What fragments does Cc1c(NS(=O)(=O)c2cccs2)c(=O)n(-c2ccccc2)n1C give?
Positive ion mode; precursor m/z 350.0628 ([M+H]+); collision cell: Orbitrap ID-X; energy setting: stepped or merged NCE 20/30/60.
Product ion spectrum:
mz,height,label
42.0336,13,
56.0492,20,
57.0570,13,
83.0600,56,C4H7N2+
84.0678,44,C4H8N2+
202.0974,10,C11H12N3O+
203.1052,100,C11H13N3O+
350.0624,13,C15H16N3O3S2+
